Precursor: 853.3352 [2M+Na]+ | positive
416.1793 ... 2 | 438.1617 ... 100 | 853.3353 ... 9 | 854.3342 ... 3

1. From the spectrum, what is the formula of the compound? C19H24F3N3O4
2. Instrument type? Bruker timsTOF Pro 2
3. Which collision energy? 20 eV
4. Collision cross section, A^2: 275.4
